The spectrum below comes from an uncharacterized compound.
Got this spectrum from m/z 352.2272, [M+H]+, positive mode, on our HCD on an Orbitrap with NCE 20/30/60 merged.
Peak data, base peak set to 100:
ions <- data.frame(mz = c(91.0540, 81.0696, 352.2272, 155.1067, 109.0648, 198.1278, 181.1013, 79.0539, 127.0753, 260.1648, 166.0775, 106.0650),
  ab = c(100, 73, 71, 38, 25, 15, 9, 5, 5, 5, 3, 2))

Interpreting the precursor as [M+H]+ gives M = 352.2272 - 1.0073, i.e. 351.2199 Da.
The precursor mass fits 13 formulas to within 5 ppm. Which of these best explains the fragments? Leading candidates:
C23H29NO2 +0.3 ppm, 100%
C16H29N7S -1.7 ppm, 71%
C20H30FNO3 -3.0 ppm, 90%
C16H26FN7O +4.7 ppm, 80%
The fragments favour C23H29NO2 (+0.3 ppm; RDBE 10).
Can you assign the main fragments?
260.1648 C16H22NO2+, loss of toluene (C7H8)
198.1278 C14H16N+, loss of C9H14O2
181.1013 C14H13+, loss of C9H17NO2
155.1067 C9H15O2+, loss of C14H15N
127.0753 C7H11O2+, loss of C16H19N
109.0648 C7H9O+, loss of C16H21NO
91.0540 C7H7+, loss of C16H23NO2; benzyl/tropylium
81.0696 C6H9+, loss of C17H21NO2
79.0539 C6H7+, loss of C17H23NO2
Portions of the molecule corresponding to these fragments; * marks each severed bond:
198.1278 *N(Cc1ccccc1)Cc1ccccc1
155.1067 *C1CCC(C(=O)OCC)CC1
109.0648 *C(=O)C1CCC(*)CC1
81.0696 *C1CCC(*)CC1
The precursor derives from ethyl 4-(dibenzylamino)cyclohexanecarboxylate (C23H29NO2), SMILES CCOC(=O)C1CCC(N(Cc2ccccc2)Cc2ccccc2)CC1.
